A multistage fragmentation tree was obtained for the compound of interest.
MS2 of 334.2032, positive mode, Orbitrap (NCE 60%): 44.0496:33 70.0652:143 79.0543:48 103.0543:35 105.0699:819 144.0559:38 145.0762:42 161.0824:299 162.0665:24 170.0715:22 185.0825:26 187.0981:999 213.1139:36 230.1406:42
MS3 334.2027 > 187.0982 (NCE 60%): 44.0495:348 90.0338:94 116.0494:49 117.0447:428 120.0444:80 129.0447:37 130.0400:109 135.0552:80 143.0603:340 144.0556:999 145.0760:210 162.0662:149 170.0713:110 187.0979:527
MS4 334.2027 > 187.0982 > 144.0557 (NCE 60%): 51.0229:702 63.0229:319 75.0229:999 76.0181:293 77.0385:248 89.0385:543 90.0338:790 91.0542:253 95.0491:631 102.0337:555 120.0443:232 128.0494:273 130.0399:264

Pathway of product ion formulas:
C20H24N5+ -(C10H13N)-> C10H11N4+ -(C2H5N)-> C8H6N3+
adduct: [M+H]+
formula: C20H23N5
smiles: CC(Nc1nc(N2CCNCC2)nc2ccccc12)c1ccccc1
